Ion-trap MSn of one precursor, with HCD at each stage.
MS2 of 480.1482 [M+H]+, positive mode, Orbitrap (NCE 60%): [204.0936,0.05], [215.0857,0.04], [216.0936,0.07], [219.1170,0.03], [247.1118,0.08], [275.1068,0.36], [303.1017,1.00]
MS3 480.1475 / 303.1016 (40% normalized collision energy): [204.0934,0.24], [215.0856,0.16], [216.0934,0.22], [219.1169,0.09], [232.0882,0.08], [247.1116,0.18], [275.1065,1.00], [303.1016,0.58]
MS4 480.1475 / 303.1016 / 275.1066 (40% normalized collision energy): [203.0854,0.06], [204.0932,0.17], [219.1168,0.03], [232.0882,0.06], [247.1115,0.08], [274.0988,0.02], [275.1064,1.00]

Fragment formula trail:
C26H26NO6S+, minus C6H11NO3S gives C20H15O3+, minus CO gives C19H15O2+
Best-fit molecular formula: C26H25NO6S. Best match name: EiM07-29218. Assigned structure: CSCCC(NC(=O)Cc1c(C)c2cc3c(-c4ccc(C)cc4)coc3cc2oc1=O)C(=O)O.
